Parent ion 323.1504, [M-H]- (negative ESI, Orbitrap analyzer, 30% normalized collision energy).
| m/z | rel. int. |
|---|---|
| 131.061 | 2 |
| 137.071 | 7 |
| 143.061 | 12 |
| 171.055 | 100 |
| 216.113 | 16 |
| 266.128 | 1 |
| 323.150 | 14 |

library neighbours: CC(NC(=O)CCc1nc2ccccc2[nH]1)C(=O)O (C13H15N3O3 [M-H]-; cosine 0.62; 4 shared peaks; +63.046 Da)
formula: C18H20N4O2
precursor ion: C18H19N4O2-
fragments: 216.113 C12H14N3O-; 171.055 C10H7N2O-; 143.061 C9H7N2-
name: 3-(1H-1,3-BENZODIAZOL-2-YL)-N-[(2-METHOXYPYRIDIN-3-YL)METHYL]-N-METHYLPROPANAMIDE
smiles: COc1ncccc1CN(C)C(=O)CCc1nc2ccccc2[nH]1
